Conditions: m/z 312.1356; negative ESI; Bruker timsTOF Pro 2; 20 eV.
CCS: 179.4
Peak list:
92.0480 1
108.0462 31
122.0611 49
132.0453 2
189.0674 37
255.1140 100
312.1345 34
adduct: [M-H]-
formula: C17H19N3O3
smiles: CNC(=O)C(NC(=O)Cn1ccc(C)cc1=O)c1ccccc1
name: N-methyl-2-[2-(4-methyl-2-oxo-1,2-dihydropyridin-1-yl)acetamido]-2-phenylacetamide
